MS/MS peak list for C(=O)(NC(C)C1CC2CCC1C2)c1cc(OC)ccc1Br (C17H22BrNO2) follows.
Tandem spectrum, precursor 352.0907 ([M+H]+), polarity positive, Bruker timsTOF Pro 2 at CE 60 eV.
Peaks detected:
peak_mz = [171.952, 81.070, 108.058, 212.956, 79.055, 78.047, 135.045, 154.950, 169.937, 184.961, 107.050, 150.055]
RelativeIntensity = [100, 86, 57, 25, 23, 22, 21, 17, 17, 17, 7, 5]
label = ["C6H5BrO+", "C6H9+", "C7H8O+", "C8H6BrO2+", "C6H7+", "C6H6+", "C8H7O2+", "C6H4Br+", "C6H3BrO+", "C7H6BrO+", "C7H7O+", "C8H8NO2+"]
